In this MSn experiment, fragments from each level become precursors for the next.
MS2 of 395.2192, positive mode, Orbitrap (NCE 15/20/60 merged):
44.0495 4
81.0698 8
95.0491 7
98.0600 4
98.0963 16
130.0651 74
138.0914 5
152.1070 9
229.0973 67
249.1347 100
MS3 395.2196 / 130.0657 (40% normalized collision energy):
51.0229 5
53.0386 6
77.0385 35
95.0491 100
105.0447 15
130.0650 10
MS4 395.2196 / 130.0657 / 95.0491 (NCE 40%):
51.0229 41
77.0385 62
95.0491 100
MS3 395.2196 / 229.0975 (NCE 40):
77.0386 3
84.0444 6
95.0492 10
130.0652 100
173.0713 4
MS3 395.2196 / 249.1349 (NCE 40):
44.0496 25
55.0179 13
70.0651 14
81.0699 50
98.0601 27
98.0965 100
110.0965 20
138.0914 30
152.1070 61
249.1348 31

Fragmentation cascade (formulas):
C21H27N6O2+, minus C12H19N5O2 gives C9H8N+
C21H27N6O2+, minus C8H14N4 gives C13H13N2O2+
C21H27N6O2+, minus C9H10N2 gives C12H17N4O2+
ADDUCT: [M+H]+
FORMULA: C21H26N6O2
SMILES: C(=O)(CCC(=O)N1CCC(c2ccccc2)=N1)N1CCCC(Cn2ccnn2)C1
